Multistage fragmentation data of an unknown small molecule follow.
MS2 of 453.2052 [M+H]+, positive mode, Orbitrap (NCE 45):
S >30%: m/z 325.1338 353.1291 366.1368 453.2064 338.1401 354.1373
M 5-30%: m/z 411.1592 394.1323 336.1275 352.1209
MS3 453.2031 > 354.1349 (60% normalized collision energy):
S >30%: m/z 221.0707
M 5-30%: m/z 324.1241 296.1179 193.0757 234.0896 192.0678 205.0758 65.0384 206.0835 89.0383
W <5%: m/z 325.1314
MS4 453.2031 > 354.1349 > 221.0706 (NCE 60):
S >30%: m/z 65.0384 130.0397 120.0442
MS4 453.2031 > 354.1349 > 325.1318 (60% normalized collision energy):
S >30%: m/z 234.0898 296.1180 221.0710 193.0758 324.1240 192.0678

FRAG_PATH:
C26H25N6O2+ -(C5H9NO)-> C21H16N5O+ -(C7H7N3)-> C14H9N2O+
C26H25N6O2+ -(C5H9NO)-> C21H16N5O+ -(CHO)-> C20H15N5+
Top-ranked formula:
C26H24N6O2
Best-matching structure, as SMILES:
CC(C)NC(=O)COc1cccc(-c2nc(Nc3ccc4[nH]ncc4c3)c3ccccc3n2)c1
